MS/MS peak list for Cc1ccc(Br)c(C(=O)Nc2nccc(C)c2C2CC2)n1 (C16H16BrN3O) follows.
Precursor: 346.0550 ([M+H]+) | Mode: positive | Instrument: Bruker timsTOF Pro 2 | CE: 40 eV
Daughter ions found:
-----
90.035=5
91.042=4
117.058=7
132.081=3
142.950=5
147.092=5
169.960=100
171.976=26
175.087=11
187.971=6
197.955=10
248.118=6
250.097=2
266.129=18
328.045=2
-----
